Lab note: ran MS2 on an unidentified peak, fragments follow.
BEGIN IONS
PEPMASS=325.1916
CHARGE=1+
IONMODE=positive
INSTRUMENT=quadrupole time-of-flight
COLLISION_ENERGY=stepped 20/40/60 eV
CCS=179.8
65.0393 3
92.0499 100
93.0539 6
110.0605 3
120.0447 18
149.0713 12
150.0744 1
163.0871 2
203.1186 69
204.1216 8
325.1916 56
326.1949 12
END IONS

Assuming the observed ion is [M+H]+, M is 325.1916 - 1.0073 = 324.1843 Da.
Note: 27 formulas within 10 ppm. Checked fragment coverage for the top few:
C20H24N2O2 +1.7 ppm, 87%
C17H25FN2O3 -1.8 ppm, 87%
C13H21FN8O +6.4 ppm, 87%
Result: C20H24N2O2 (+1.7 ppm, RDBE 10). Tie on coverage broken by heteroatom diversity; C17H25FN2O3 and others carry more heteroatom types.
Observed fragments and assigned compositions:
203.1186 C12H15N2O+, loss of C8H10O
149.0713 C8H9N2O+, loss of C12H16O
120.0447 C7H6NO+, loss of C13H19NO
92.0499 C6H6N+, loss of C14H19NO2
65.0393 C5H5+, loss of C15H20N2O2
Fragment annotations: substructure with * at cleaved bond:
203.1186 *C1CCN(C(=O)c2cccc(C)n2)CC1
120.0447 *C(=O)c1cccc(C)n1
92.0499 *c1cccc(C)n1
Verdict: Cc1ccc(C)c(OC2CCN(C(=O)c3cccc(C)n3)CC2)c1 (formula C20H24N2O2).
